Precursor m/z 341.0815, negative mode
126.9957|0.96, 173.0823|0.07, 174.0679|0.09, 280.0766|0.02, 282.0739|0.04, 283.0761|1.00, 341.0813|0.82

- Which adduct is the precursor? [M-H]-
- Neutral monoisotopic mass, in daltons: 342.0884
- Which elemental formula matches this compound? C17H15ClN4O2
- Which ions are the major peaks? 283.0761 C15H12ClN4-; 173.0823 C9H9N4-; 126.9957 C6H4ClO-
- Anyone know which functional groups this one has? amide, benzene ring, aryl chloride
- Identify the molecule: 2-(2-chlorophenoxy)-N-[3-(4-methyl-4H-1,2,4-triazol-3-yl)phenyl]acetamide
- Molecular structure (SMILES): Cn1cnnc1-c1cccc(NC(=O)COc2ccccc2Cl)c1
- Instrument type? Bruker timsTOF Pro 2
- CE: 20 eV
- CCS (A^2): 194.2
